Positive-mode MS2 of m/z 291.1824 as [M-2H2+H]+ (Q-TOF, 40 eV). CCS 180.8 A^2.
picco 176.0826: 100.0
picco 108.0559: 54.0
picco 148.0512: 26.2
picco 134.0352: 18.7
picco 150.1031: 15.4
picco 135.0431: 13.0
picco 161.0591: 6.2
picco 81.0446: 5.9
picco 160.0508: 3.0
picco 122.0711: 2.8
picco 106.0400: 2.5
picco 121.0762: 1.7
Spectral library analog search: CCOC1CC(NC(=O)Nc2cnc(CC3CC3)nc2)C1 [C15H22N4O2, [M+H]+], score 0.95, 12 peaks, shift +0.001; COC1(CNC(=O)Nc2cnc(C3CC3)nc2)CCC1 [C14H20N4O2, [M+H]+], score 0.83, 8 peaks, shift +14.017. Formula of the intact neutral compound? C15H26N4O2. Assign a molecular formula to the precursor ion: C15H23N4O2+. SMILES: Cc1cc(NC(=O)C(NC2CCOCC2)C(C)C)n(C)n1. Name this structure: N-(1,3-dimethyl-1H-pyrazol-5-yl)-3-methyl-2-[(oxan-4-yl)amino]butanamide.
